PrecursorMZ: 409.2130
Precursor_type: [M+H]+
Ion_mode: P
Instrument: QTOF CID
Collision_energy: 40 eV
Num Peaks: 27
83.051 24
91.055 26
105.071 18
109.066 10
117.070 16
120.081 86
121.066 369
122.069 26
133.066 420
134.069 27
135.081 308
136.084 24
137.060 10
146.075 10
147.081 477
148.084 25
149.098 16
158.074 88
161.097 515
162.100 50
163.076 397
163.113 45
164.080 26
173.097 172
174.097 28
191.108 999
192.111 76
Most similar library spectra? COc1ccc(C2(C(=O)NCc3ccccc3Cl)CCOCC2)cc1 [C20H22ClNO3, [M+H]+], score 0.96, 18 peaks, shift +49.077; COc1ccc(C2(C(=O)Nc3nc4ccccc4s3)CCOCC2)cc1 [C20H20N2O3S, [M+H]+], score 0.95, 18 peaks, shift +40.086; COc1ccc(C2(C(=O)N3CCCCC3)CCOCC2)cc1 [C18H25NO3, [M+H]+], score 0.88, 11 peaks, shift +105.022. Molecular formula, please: C24H28N2O4. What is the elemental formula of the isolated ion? C24H29N2O4+. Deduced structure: COc1ccc(C2(C(=O)NC3CCN(c4ccc(C)cc4)C3=O)CCOCC2)cc1.
